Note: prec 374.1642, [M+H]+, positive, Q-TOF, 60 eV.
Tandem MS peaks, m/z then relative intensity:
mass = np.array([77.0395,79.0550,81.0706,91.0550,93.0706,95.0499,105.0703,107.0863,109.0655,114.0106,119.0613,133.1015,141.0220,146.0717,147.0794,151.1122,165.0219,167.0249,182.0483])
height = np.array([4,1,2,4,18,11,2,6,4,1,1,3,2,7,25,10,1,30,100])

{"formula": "C20H24ClN3O2", "smiles": "Cn1c(NC(=O)CC23CC4CC(CC(O)(C4)C2)C3)nc2cc(Cl)ccc21"}
